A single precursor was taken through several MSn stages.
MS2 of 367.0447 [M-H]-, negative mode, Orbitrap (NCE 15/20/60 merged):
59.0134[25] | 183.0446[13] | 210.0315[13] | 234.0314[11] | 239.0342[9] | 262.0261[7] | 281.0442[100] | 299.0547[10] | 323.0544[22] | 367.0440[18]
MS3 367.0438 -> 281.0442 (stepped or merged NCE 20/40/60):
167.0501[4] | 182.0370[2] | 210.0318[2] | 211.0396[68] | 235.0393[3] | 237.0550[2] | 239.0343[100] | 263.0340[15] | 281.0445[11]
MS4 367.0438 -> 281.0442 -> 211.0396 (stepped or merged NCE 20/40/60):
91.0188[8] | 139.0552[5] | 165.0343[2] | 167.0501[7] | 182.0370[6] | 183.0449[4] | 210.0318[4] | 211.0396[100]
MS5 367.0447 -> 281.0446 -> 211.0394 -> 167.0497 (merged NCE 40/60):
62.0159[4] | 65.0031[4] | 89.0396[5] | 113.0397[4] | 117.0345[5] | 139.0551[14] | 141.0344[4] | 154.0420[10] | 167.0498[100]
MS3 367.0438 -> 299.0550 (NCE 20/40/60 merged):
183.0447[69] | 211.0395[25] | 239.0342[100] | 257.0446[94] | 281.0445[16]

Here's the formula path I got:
C19H11O8- -(C3H2O3)-> C16H9O5-
C19H11O8- -(C3O2)-> C16H11O6-
FORMULA	C19H12O8
NAME	Diacerein
SMILES	CC(=O)Oc1cccc2c1C(=O)c1c(OC(C)=O)cc(C(=O)O)cc1C2=O
